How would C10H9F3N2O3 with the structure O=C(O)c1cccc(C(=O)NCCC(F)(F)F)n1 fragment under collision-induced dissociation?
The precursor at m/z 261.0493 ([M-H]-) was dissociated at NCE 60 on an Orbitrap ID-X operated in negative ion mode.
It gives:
[41.9981, 999] = CNO-, [50.0031, 93] = C3N-, [52.0188, 20] = C3H2N-, [70.0093, 21] = C3HFN-, [78.0344, 262] = C5H4N-, [90.0155, 122] = C3H2F2N-, [94.0293, 53] = C5H4NO-, [110.0218, 20] = C3H3F3N-, [114.0344, 45], [121.0402, 99] = C6H5N2O-
